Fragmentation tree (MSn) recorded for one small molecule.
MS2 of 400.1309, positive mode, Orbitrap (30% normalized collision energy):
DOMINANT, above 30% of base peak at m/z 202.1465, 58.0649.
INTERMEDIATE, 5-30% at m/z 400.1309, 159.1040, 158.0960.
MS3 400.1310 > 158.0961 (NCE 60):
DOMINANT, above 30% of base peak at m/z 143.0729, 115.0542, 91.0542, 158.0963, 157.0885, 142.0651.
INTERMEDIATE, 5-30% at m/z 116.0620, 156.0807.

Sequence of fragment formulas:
C18H21F3N3O2S+ -(C7H9F3N2O2S)-> C11H12N+
Question: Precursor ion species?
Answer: [M+H]+
Question: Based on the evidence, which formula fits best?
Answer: C18H20F3N3O2S
Question: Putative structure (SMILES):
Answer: Cc1ccc2c(c1)C1CN(C)CCC1N2S(=O)(=O)c1c[nH]c(C(F)(F)F)c1
